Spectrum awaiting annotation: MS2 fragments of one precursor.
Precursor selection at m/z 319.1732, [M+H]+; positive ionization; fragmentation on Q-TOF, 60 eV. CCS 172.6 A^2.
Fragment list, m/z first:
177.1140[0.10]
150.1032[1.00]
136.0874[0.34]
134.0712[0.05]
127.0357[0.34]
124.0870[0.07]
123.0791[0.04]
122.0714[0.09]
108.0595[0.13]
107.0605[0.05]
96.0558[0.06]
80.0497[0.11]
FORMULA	C17H20F2N4
SMILES	N1(c2cc(C3CC3)n[nH]2)CCN(Cc2c(F)cccc2F)CC1
